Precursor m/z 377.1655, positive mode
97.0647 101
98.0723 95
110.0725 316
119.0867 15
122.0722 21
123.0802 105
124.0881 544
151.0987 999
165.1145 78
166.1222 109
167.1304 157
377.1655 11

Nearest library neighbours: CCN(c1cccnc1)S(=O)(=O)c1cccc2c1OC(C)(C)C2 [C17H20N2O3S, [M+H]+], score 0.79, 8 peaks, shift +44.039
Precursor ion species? [M+H]+
Candidate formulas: C20H25ClF4 (+0.4 ppm), C18H24N4O3S (+3.5 ppm), C15H20N8O4 (-6.7 ppm), C13H29ClN2O8 (-8.0 ppm); 98 CHNOPSFCl formulas within 10 ppm
What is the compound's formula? C18H24N4O3S
Sum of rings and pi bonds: 9
Annotation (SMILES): Cc1cc(N2CCN(S(=O)(=O)c3cccc4c3OC(C)(C)C4)CC2)n[nH]1
MS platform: Bruker timsTOF Pro 2
CE: 40 eV
CCS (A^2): 185.9
